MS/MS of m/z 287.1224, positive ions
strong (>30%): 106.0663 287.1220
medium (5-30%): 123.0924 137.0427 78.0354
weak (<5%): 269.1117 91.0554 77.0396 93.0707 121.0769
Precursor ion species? [M+H]+
Candidate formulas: C12H21ClF2O3 (+1.4 ppm), C11H21F2O4P (+2.0 ppm), C16H18N2OS (+4.0 ppm); 32 CHNOPSFCl formulas within 10 ppm
Which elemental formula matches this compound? C16H18N2OS
Which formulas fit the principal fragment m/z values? 269.1117 C16H17N2S+, 137.0427 C8H9S+, 123.0924 C7H11N2+, 106.0663 C7H8N+, 78.0354 C5H4N+
So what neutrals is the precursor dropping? H2O (water) to 269.1117
Can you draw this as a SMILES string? Cc1ccccc1SCC(=O)NC(C)c1ccccn1
Library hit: 2-[(2-methylphenyl)sulfanyl]-N-[1-(pyridin-2-yl)ethyl]acetamide
MS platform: Bruker timsTOF Pro 2
Collision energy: stepped 20/40/60 eV
CCS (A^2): 163.4
